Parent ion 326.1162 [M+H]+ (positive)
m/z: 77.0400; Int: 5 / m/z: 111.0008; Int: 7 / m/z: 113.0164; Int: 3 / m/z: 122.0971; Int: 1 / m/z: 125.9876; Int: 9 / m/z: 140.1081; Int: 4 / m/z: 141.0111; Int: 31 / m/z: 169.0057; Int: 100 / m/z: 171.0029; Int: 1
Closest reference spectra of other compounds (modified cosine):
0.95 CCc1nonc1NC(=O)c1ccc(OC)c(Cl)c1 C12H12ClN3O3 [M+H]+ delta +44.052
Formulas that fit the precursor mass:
C8H18F3N3O7 (-2.3 ppm), C16H20ClNO4 (+2.6 ppm), C15H20NO5P (+3.1 ppm), C6H19Cl2F2N9 (-5.9 ppm), C12H24NO5PS (-7.2 ppm); 54 CHNOPSFCl formulas within 10 ppm
Which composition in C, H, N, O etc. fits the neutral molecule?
C16H20ClNO4
Note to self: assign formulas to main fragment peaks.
169.0057 C8H6ClO2+; 141.0111 C7H6ClO+; 140.1081 C8H14NO+; 125.9876 C6H3ClO+; 113.0164 C6H6Cl+; 111.0008 C6H4Cl+; 77.0400 C6H5+
Give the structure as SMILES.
COc1cc(C(=O)N2CCCCC2CCC(=O)O)ccc1Cl
Which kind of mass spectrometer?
Bruker timsTOF Pro 2
CE:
40 eV
CCS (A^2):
175.3
